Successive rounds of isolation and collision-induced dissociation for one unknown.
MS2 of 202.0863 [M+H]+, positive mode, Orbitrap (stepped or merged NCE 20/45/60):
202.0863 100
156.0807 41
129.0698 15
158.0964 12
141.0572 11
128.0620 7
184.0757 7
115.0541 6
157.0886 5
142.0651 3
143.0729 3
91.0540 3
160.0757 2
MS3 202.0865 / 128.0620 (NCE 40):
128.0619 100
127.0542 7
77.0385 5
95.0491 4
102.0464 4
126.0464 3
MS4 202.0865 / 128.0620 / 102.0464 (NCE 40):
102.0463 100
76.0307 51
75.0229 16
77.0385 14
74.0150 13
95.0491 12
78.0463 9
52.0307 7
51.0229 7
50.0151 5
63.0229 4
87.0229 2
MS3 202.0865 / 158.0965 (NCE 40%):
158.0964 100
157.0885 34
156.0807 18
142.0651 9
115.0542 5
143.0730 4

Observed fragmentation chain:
C12H12NO2+, minus CO2 gives C11H12N+
{"formula": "C12H11NO2", "smiles": "n1c(C)c(C(=O)O)cc2ccc(C)cc12"}
